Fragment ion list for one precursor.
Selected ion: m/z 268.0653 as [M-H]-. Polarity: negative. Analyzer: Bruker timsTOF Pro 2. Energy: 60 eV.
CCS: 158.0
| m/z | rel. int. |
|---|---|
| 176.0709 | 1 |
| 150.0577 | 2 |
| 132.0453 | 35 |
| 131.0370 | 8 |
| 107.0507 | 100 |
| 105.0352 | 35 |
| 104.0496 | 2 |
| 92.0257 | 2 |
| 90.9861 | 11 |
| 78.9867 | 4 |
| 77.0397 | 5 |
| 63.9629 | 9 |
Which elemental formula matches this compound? C12H15NO4S. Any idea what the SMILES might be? Cc1ccc(O)c(C(=O)N2CCS(=O)(=O)CC2)c1.
